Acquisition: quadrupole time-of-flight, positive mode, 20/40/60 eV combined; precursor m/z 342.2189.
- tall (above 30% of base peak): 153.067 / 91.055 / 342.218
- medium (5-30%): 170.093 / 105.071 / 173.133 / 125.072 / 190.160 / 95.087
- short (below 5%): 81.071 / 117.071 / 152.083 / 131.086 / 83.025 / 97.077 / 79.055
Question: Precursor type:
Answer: [M+H]+
Question: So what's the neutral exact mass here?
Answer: 341.2103
Question: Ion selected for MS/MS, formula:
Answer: C20H28N3O2+
Question: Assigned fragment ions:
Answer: 173.133 C13H17+, 170.093 C7H12N3O2+, 153.067 C7H9N2O2+, 105.071 C8H9+, 91.055 C7H7+
Question: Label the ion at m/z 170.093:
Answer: C7H12N3O2+
Question: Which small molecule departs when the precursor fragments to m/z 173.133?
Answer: C7H11N3O2
Question: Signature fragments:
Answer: 91.055 = benzyl/tropylium
Question: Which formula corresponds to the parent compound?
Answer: C20H27N3O2
Question: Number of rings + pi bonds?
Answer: 9
Question: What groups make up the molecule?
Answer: amide; benzene ring
Question: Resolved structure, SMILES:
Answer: Cc1noc(CCCC(=O)NC(Cc2ccccc2)C2CCCC2)n1
Question: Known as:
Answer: N-(1-cyclopentyl-2-phenylethyl)-4-(3-methyl-1,2,4-oxadiazol-5-yl)butanamide
